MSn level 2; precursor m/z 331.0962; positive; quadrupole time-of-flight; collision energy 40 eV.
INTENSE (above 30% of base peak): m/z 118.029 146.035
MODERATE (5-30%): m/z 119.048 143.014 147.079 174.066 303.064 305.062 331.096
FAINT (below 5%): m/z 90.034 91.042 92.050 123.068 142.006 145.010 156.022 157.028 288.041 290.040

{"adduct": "[M+H]+", "neutral_losses": "C2H4 (ethylene) to 303.064", "formula": "C16H15ClN4O2", "smiles": "C(=O)(Nc1ccc(OC)c(Cl)c1)c1ccc2c(c1)nnn2CC"}
